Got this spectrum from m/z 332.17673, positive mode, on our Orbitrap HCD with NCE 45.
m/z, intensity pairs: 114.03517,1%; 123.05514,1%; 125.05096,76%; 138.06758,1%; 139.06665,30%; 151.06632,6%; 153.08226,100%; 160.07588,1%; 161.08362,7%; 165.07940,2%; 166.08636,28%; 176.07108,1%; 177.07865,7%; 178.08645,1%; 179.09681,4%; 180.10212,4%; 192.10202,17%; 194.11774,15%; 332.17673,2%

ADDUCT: [M+H]+
NEUTRAL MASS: 331.1696
PRECURSOR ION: C18H23FN3O2+
FRAGMENTS: 192.10202 C11H14NO2+, 166.08636 C9H12NO2+, 153.08226 C8H10FN2+, 139.06665 C7H8FN2+, 125.05096 C6H6FN2+
FORMULA: C18H22FN3O2
RDBE: 9
GROUPS: methoxy; aniline nitrogen; benzene ring; pyridine; aryl fluoride
SMILES: COc1cc(OC)cc(N2CCCN(c3cccc(F)n3)CC2)c1
